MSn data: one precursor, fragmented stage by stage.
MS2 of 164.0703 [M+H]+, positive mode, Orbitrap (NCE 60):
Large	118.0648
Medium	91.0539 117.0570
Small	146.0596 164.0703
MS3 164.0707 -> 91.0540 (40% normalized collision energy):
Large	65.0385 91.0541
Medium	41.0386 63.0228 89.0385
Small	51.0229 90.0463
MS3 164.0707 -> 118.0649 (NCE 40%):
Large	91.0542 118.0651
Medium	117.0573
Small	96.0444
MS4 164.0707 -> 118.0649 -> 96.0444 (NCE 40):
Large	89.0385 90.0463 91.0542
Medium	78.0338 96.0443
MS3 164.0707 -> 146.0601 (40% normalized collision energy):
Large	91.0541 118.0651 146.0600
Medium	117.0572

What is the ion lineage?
C9H10NO2+ -(C2H3NO2)-> C7H7+
C9H10NO2+ -(CH2O2)-> C8H8N+
C9H10NO2+ -(H2O)-> C9H8NO+
{"formula": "C9H9NO2", "smiles": "O=C(O)C1Cc2cccnc2C1"}
